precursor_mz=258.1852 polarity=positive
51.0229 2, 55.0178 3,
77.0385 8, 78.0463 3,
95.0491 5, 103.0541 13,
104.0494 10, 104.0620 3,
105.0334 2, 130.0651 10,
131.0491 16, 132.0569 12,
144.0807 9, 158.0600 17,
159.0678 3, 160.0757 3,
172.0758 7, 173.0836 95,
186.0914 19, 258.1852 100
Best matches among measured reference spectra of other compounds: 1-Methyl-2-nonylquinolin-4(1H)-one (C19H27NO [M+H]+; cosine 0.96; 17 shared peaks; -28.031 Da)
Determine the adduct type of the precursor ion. [M+H]+
Neutral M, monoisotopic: 257.1780
Formula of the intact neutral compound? C17H23NO
Peak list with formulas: 186.0914 C12H12NO+, 173.0836 C11H11NO+, 158.0600 C10H8NO+, 144.0807 C10H10N+, 130.0651 C9H8N+
Which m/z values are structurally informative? 77.0385 = phenyl
Class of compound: Quinolines and derivatives
Give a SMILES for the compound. CCCCCCCc1cc(=O)c2ccccc2n1C
Name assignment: Schinifoline
MS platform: Orbitrap ID-X, MSn scans merged into one pseudo-MS2
Energy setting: NCE 20/40/60 merged
